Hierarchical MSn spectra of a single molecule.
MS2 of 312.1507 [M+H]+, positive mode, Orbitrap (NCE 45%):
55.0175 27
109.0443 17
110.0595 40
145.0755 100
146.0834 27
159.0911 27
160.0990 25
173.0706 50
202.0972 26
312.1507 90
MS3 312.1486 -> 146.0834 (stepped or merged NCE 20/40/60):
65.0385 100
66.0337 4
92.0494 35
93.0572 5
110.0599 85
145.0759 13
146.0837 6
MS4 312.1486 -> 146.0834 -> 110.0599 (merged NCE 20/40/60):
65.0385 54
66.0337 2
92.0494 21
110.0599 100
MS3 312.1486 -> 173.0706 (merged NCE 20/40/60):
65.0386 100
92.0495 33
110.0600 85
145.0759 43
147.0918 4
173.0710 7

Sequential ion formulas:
C18H19FN3O+ -(C9H9FNO)-> C9H10N2+
C18H19FN3O+ -(C8H10FN)-> C10H9N2O+
Formula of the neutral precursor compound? C18H18FN3O. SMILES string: Cc1ccc2nc(C)c(C(=O)N(C)Cc3ccc(F)cc3)n2c1.
